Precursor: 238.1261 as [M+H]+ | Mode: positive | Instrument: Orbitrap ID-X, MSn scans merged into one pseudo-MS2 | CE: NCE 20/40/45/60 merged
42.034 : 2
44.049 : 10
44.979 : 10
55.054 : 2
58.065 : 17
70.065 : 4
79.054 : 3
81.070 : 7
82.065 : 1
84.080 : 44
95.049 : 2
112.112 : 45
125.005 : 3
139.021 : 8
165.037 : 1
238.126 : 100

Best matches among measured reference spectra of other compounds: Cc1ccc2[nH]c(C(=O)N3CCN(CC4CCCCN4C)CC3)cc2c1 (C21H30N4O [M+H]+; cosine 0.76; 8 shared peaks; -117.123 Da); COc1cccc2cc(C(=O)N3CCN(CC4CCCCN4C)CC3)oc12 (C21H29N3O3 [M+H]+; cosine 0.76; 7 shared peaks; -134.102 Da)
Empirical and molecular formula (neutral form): C13H19NOS
Any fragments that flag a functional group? 70.065 = pyrrolinium (proline/pyrrolidine immonium)
Compound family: Organosulfur compounds > Thioethers > Aryl thioethers
Please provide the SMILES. CN1CCCC1CCSc1ccc(O)cc1
